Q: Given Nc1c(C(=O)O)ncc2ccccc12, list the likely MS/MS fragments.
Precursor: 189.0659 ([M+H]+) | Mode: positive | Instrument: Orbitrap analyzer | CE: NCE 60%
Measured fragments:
[89.0389,11],[116.0500,100],[134.0607,6],[142.0533,3] C9H6N2+,[143.0612,10] C9H7N2+,[161.0718,3] C9H9N2O+
